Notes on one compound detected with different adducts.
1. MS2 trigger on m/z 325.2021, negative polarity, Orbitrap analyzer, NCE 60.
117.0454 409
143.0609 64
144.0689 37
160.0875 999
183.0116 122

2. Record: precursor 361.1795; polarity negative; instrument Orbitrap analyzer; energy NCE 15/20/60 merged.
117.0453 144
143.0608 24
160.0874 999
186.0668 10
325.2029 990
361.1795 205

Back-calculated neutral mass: 326.2094 from 325.2021 as [M-H]-, 326.2101 from 361.1795 as [M+Cl]-.
{"formula": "C19H26N4O", "fragments": "from the [M+Cl]- precursor, 325.2029 C19H25N4O-, 160.0874 C9H10N3-, 117.0453 C7H5N2-", "smiles": "CC(NC(=O)NC1CCC2CCCC2C1)c1nc2ccccc2[nH]1"}
